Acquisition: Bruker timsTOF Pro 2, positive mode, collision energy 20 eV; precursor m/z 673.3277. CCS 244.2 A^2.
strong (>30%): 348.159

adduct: [2M+Na]+
formula: C17H24FNO4
